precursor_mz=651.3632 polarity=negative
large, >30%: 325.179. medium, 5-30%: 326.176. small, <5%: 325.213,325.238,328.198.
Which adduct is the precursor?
[2M-H]-
Elemental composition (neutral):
C17H22N6O
Can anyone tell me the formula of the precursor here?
C34H43N12O2-
Main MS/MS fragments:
325.179 C17H21N6O-
MS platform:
Bruker timsTOF Pro 2
Energy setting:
40 eV
